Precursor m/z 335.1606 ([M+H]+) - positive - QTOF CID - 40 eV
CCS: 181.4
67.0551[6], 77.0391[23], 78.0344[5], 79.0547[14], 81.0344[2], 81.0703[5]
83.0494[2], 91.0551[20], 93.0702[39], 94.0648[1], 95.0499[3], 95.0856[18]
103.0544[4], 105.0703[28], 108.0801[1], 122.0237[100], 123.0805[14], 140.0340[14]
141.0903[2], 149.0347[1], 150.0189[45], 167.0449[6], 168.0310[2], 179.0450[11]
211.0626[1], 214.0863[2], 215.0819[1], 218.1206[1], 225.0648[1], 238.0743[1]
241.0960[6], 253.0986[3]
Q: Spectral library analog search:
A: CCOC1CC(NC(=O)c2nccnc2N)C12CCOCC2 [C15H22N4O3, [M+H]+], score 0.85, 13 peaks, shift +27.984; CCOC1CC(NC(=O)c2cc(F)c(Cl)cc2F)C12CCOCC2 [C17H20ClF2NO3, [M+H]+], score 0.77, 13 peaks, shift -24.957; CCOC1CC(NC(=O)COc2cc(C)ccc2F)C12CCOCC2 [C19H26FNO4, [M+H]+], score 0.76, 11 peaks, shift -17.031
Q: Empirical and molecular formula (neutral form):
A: C17H22N2O5
Q: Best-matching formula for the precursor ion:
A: C17H23N2O5+
Q: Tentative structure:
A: CCOC1CC(NC(=O)c2ccc(C(=O)O)cn2)C12CCOCC2
